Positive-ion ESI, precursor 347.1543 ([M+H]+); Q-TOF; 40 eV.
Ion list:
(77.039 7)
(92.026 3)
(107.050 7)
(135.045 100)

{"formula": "C17H22N4O2S", "smiles": "CCc1nsc(N2CCCN(C(=O)c3ccc(OC)cc3)CC2)n1"}
